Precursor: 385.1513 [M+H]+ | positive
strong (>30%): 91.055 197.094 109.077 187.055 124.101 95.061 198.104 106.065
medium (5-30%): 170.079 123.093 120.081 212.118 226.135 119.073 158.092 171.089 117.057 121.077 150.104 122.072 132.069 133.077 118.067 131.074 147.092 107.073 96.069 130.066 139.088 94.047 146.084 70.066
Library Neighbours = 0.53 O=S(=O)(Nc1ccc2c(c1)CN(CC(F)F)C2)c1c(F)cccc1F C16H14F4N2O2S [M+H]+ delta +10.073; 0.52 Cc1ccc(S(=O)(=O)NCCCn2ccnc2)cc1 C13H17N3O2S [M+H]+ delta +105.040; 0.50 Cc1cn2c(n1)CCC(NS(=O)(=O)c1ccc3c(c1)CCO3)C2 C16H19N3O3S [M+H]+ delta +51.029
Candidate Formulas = C14H23F3N4O3S (-0.7 ppm), C17H22F2N4O2S (+2.3 ppm), C14H21ClF4N6 (-3.2 ppm), C24H26Cl2 (+7.5 ppm); 118 CHNOPSFCl formulas within 10 ppm
Formula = C17H22F2N4O2S
Fragments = 132.069 C8H8N2+, 124.101 C7H12N2+, 106.065 C7H8N+, 95.061 C5H7N2+, 91.055 C7H7+
Rdbe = 8
Smiles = CCn1nc(C)c(S(=O)(=O)Nc2ccc3c(c2)CN(CC(F)F)C3)c1C
Name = N-[2-(2,2-difluoroethyl)-2,3-dihydro-1H-isoindol-5-yl]-1-ethyl-3,5-dimethyl-1H-pyrazole-4-sulfonamide
Instrument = Bruker timsTOF Pro 2
Collision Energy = 60 eV
Ccs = 197.0
